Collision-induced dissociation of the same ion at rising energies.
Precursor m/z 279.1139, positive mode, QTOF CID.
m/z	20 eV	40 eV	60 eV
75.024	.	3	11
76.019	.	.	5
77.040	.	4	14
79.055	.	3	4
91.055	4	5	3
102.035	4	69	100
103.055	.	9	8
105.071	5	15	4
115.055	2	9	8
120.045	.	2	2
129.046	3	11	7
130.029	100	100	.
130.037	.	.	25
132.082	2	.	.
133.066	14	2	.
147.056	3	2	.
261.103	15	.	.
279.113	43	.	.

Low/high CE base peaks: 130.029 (C8H4NO+) / 102.035 (C7H4N+).
ADDUCT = [M+H]+
FORMULA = C17H14N2O2
NAME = 4-cyano-N-(3-phenyloxetan-3-yl)benzamide
SMILES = N#Cc1ccc(C(=O)NC2(c3ccccc3)COC2)cc1
